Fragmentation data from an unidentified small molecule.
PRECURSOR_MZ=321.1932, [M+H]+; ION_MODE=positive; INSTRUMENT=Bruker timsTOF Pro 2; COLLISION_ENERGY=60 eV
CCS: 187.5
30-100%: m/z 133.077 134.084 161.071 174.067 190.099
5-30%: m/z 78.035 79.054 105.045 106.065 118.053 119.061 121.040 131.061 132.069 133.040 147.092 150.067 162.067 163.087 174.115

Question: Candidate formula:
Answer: C16H24N4O3
Question: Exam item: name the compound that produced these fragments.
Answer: 2-{[6-(2,6-dimethylmorpholin-4-yl)pyridin-3-yl]formamido}-N-ethylacetamide
Question: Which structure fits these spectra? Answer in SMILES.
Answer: CCNC(=O)CNC(=O)c1ccc(N2CC(C)OC(C)C2)nc1
